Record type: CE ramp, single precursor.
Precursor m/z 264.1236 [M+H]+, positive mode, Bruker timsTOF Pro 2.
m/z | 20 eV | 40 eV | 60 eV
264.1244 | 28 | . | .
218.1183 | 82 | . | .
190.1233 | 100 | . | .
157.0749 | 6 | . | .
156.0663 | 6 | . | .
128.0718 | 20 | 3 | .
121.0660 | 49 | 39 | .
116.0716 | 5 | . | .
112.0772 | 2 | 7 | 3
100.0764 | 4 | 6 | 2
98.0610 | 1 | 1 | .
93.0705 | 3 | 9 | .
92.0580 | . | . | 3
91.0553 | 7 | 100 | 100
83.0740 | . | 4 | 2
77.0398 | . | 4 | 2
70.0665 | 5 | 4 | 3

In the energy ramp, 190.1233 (C12H16NO+) starts as the base peak and 91.0553 (C7H7+) ends as it.
Question: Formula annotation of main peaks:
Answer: 218.1183 C13H16NO2+, 190.1233 C12H16NO+, 128.0718 C6H10NO2+, 121.0660 C8H9O+, 91.0553 C7H7+
Question: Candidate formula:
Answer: C14H17NO4
Question: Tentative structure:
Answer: Cc1ccccc1OCC(=O)N1CCCC1C(=O)O
